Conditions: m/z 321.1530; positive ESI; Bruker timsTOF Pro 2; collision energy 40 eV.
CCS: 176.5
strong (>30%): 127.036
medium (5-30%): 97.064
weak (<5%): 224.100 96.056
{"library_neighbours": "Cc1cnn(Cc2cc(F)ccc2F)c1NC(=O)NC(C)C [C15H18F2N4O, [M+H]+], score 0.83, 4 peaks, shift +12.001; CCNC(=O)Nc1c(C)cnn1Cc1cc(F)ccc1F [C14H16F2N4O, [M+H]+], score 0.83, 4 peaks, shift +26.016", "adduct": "[M+H]+", "formula": "C16H18F2N4O", "fragments": "224.100 C11H12F2N3+; 127.036 C7H5F2+", "name": "3-(cyclopropylmethyl)-1-{1-[(2,5-difluorophenyl)methyl]-4-methyl-1H-pyrazol-5-yl}urea", "smiles": "C1(CNC(=O)Nc2c(C)cnn2Cc2cc(F)ccc2F)CC1"}
